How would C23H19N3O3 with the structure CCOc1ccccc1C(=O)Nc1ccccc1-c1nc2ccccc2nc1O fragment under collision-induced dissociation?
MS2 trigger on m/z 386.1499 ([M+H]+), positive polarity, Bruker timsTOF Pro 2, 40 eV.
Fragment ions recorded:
+++ (30-100%): 121.029; 149.060. ++ (5-30%): 93.033.
Ion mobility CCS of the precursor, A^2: 196.0
